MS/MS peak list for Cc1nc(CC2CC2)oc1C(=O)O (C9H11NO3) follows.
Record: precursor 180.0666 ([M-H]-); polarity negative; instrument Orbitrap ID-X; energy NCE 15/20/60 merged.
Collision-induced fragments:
5-30%: 55.0184, 95.0497, 180.0663 | >30%: 136.0763
